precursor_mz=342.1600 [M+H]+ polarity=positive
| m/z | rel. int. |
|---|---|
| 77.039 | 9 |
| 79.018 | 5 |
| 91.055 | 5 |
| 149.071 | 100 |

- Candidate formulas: C14H23N5O3S (+1.7 ppm), C16H24ClN3O3 (+6.2 ppm), C12H22F3N5OS (+8.8 ppm); 44 CHNOPSFCl formulas within 10 ppm
- Anyone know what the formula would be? C14H23N5O3S
- Note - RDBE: 6
- Structure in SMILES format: CN(C)S(=O)(=O)N1CCN(C(=O)c2cc3n(n2)CCCC3)CC1
- Which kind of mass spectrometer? Bruker timsTOF Pro 2
- Energy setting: 60 eV
- CCS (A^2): 178.4
